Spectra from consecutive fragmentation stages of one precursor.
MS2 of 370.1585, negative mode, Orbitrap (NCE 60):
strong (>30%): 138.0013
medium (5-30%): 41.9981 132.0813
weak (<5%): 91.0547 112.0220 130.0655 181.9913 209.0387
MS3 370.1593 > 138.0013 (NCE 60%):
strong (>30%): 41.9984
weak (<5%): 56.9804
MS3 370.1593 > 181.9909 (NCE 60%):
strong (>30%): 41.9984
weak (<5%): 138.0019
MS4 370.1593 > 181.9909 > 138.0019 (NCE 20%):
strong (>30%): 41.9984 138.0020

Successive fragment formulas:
C20H24N3O2S- -(C14H20N2O)-> C6H4NOS-
Question: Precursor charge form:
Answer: [M-H]-
Question: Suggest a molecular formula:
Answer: C20H25N3O2S
Question: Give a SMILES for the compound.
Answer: C1(c2cccc(C)c2)CCCN1C(=O)Nc1cc(C(=O)NCC)sc1C
